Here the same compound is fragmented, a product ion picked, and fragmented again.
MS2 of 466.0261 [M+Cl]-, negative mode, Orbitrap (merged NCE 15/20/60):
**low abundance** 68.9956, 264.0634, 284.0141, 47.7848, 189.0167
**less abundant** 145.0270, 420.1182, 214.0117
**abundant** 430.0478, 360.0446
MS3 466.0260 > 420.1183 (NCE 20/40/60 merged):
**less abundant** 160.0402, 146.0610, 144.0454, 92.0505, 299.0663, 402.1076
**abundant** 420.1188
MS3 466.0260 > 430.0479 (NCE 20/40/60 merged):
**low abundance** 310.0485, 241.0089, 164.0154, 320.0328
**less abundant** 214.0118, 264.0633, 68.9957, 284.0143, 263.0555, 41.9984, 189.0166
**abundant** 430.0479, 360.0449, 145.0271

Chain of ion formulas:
C17H10ClF9NO2- -(ClH)-> C17H9F9NO2-
Q: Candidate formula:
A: C17H10F9NO2
Q: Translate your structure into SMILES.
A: O=C(Nc1ccc(C(O)(C(F)(F)F)C(F)(F)F)cc1)c1ccc(C(F)(F)F)cc1
